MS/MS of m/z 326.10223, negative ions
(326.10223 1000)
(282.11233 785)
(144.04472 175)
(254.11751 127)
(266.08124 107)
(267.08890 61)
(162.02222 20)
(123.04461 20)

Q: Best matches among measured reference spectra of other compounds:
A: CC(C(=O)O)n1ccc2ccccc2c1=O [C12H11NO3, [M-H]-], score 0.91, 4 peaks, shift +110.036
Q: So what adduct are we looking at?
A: [M-H]-
Q: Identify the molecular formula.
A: C18H17NO5
Q: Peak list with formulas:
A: 282.11233 C17H16NO3-; 267.08890 C16H13NO3-; 266.08124 C16H12NO3-; 254.11751 C16H16NO2-; 144.04472 C9H6NO-
Q: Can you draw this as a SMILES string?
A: COc1ccc(C=CC(=O)Nc2ccccc2C(=O)O)cc1OC
Q: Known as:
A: tranilast
Q: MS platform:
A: Orbitrap ID-X
Q: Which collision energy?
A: NCE 20%
